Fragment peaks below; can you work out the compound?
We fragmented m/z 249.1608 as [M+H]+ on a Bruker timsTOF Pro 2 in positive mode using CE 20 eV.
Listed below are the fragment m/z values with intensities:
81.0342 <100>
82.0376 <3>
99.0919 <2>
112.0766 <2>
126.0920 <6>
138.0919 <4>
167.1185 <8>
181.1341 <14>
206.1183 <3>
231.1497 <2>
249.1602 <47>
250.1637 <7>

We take [M+H]+, so the intact neutral weighs 249.1608 - 1.0073 = 248.1535 Da.
Tolerance 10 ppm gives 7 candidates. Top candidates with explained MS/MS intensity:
C11H21FN2O3 -0.4 ppm, 5%
C7H20N8S +1.5 ppm, 1%
C14H20N2O2 +4.2 ppm, 92%
C11H24N2O2S -9.4 ppm, 5%
C14H20N2O2 was retained as the molecular formula: +4.2 ppm, RDBE 6, best fragment agreement.
Interpreting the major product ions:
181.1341 C10H17N2O+, loss of C4H4O
167.1185 C9H15N2O+, loss of C5H6O
138.0919 C8H12NO+, loss of C6H9NO
126.0920 C7H12NO+, loss of C7H9NO
81.0342 C5H5O+, loss of C9H16N2O
Candidate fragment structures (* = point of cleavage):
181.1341 *CN1CCCN(C(=O)C2CC2)CC1
167.1185 *N1CCCN(C(=O)C2CC2)CC1
81.0342 *Cc1ccco1
All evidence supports C14H20N2O2 with the connectivity O=C(C1CC1)N1CCCN(Cc2ccco2)CC1.
